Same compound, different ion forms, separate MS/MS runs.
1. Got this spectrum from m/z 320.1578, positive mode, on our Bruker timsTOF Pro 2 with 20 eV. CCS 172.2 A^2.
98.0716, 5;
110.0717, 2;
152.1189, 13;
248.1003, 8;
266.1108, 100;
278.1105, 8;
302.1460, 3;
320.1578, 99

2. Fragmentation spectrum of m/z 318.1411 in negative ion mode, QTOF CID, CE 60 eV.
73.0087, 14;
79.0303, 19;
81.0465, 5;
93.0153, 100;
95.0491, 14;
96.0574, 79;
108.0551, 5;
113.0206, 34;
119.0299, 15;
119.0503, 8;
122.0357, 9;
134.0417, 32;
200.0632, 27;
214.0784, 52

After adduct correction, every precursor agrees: 319.1505 from 320.1578 as [M+H]+; 319.1484 from 318.1411 as [M-H]-.
{"formula": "C17H19F2N3O", "fragments": "from the [M+H]+ precursor, 278.1105 C14H14F2N3O+; 266.1108 C13H14F2N3O+; 248.1003 C13H12F2N3+; 98.0716 C4H8N3+", "smiles": "C(=O)(CCc1cc(F)ccc1F)Nc1c(C)cnn1CC1CC1"}
